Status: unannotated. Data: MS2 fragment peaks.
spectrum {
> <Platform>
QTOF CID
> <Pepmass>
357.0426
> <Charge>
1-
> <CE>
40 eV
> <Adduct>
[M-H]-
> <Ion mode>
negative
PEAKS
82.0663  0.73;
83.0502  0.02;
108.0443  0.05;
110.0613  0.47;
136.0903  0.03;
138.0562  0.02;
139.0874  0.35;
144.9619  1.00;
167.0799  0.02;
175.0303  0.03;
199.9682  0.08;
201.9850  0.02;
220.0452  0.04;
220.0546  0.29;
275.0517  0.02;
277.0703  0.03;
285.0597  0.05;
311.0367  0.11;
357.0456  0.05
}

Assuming [M-H]-, what neutral mass results? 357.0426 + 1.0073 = 358.0499 Da.
150 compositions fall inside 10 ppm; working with C15H16Cl2N2O4 (+3.3 ppm; RDBE 8).
Here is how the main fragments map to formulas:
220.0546 C12H11ClNO-, loss of C3H4ClNO3
144.9619 C6H3Cl2-, loss of C9H12N2O4
139.0874 C7H11N2O-, loss of C8H4Cl2O3
110.0613 C6H8NO-, loss of C9H7Cl2NO3
82.0663 C5H8N-, loss of C10H7Cl2NO4
Structural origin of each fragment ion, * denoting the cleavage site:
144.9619 *c1cccc(Cl)c1Cl
139.0874 *C1CCC(C(=O)NC)CN1*
110.0613 *CCC(C*)C(=O)NC
What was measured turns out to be CNC(=O)C1CCC(C(=O)O)N(C(=O)c2cccc(Cl)c2Cl)C1, i.e. C15H16Cl2N2O4.
